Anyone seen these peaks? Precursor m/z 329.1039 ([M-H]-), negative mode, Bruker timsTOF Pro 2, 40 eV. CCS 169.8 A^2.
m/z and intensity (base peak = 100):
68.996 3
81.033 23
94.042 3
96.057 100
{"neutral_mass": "330.1104", "precursor_ion": "C14H13F4N4O-", "fragments": "96.057 C4H6N3-, 68.996 CF3-", "formula": "C14H14F4N4O", "rdbe": "8", "groups": "urea; benzene ring; pyrazole; trifluoromethyl; aryl fluoride", "name": "3-(1-methyl-1H-pyrazol-5-yl)-1-[1,1,1-trifluoro-2-(4-fluorophenyl)propan-2-yl]urea", "smiles": "Cn1nccc1NC(=O)NC(C)(c1ccc(F)cc1)C(F)(F)F"}
